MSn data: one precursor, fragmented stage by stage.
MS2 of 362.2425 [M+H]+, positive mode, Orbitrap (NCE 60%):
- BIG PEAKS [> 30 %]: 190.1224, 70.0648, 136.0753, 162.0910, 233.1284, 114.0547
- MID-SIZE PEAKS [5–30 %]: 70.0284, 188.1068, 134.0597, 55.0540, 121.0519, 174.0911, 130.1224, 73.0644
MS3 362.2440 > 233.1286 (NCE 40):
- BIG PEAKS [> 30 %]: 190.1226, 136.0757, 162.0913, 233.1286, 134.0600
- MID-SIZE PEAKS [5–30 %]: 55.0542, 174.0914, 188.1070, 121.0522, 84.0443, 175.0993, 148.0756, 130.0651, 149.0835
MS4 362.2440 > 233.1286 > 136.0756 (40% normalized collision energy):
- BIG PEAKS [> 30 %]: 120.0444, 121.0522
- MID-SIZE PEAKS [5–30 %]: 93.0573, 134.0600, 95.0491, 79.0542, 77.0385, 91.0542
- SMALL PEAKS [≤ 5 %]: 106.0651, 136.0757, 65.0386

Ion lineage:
C20H32N3O3+ -(C7H15NO)-> C13H17N2O2+ -(C5H7NO)-> C8H10NO+
1. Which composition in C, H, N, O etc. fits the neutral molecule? C20H31N3O3
2. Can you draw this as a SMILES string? COc1ccccc1N1CCC(NC(=O)N2CCCC2CC(C)O)CC1
